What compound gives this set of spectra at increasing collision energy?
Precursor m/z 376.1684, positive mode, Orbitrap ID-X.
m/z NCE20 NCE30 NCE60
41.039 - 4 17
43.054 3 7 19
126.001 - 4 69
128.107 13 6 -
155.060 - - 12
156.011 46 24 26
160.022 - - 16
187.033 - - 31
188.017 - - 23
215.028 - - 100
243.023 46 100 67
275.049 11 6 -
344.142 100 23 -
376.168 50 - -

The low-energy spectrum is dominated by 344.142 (C18H22N3O2S+), the high-energy spectrum by 215.028 (C11H7N2OS+).
{"adduct": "[M+H]+", "fragments": "344.142 C18H22N3O2S+, 275.049 C13H11N2O3S+, 243.023 C12H7N2O2S+, 215.028 C11H7N2OS+, 188.017 C10H6NOS+, 187.033 C10H7N2S+, 156.011 C6H6NO2S+, 155.060 C10H7N2+", "formula": "C19H25N3O3S", "smiles": "C(C)CN(CCC)C(=O)c1ccc(NC(=O)c2scnc2COC)cc1"}
